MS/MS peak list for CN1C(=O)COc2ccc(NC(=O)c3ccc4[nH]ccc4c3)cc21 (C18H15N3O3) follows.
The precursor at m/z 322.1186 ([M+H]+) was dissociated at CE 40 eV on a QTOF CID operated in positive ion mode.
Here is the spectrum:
[89.0394] 0.023 C7H5+, [116.0500] 0.367 C8H6N+, [118.0657] 0.111 C8H8N+, [144.0448] 1.000 C9H6NO+, [177.0664] 0.062 C9H9N2O2+
Ion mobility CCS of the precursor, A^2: 181.4
